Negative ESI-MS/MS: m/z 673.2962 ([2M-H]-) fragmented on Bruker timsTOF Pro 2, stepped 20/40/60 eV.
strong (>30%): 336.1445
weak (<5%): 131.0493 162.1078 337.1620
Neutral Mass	337.1514
Formula	C16H18F3N5
Groups	pyridine; piperidine; trifluoromethyl
Smiles	FC(F)(F)c1cccc(N2CCC(c3n[nH]c(C4CC4)n3)CC2)n1
